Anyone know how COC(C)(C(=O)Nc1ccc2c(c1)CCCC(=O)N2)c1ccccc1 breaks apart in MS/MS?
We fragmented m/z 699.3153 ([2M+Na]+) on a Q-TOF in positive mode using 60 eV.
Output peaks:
peakList = [
    (279.149,8,"C18H19N2O+"),
    (289.133,13,"C19H17N2O+"),
    (307.144,100,"C19H19N2O2+"),
    (309.149,11,"C20H21O3+")
]
Ion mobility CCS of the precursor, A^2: 206.2
